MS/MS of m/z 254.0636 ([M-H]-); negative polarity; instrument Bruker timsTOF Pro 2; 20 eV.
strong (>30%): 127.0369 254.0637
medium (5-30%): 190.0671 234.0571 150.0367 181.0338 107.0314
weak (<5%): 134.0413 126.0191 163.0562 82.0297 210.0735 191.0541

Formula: C12H11F2NO3
Fragments: 234.0571 C12H9FNO3-; 190.0671 C11H9FNO-; 134.0413 C8H5FN-; 127.0369 C7H5F2-
Smiles: Cc1cc(F)c(C(=O)NC2(C(=O)O)CC2)cc1F
